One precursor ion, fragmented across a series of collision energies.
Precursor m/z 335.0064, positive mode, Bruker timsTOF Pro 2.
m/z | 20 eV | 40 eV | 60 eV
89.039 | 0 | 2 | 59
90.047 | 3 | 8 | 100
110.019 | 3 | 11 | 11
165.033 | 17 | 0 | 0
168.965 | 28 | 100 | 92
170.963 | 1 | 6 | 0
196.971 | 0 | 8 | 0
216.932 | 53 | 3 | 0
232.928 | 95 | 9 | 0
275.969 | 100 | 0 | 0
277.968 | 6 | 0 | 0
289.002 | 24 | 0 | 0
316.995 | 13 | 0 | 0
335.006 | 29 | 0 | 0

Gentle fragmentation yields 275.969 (C9H11BrNO2S+) as the main ion, while stronger fragmentation makes 90.047 (C7H6+) the main ion.
Q: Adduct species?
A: [M+H]+
Q: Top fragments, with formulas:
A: 316.995 C11H14BrN2O2S+; 289.002 C10H14BrN2OS+; 275.969 C9H11BrNO2S+; 232.928 C7H6BrO2S+; 216.932 C7H6BrOS+; 168.965 C7H6Br+; 165.033 C4H9N2O3S+; 110.019 C6H6S+
Q: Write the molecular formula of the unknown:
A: C11H15BrN2O3S
Q: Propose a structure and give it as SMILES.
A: CNC(=O)C(C)NS(=O)(=O)c1ccc(Br)cc1C
